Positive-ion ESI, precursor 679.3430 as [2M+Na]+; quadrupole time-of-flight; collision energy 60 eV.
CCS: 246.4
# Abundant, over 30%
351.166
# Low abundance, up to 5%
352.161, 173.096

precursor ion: C34H46F6N4NaO2+
fragments: 351.166 C17H23F3N2NaO+
formula: C17H23F3N2O
groups: urea, benzene ring, piperidine, trifluoromethyl
smiles: CC1(C)CN(C(=O)NCCc2ccccc2)CCC1C(F)(F)F
name: 3,3-dimethyl-N-(2-phenylethyl)-4-(trifluoromethyl)piperidine-1-carboxamide
